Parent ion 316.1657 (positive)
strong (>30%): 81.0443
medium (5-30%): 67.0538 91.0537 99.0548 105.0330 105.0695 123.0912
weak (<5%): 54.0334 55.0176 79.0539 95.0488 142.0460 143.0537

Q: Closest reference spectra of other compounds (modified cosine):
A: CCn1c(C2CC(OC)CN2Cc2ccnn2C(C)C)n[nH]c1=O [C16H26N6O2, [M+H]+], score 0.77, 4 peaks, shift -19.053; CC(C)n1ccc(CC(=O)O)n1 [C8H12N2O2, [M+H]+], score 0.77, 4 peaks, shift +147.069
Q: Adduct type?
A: [M+H]+
Q: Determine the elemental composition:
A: C17H21N3O3
Q: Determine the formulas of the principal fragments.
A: 123.0912 C7H11N2+, 105.0695 C8H9+, 105.0330 C7H5O+, 95.0488 C6H7O+, 91.0537 C7H7+, 81.0443 C4H5N2+, 67.0538 C5H7+
Q: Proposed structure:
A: O=C(O)C1c2ccccc2OCCN1Cc1ccn(C(C)C)n1
Q: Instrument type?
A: Orbitrap ID-X
Q: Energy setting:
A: NCE 60%
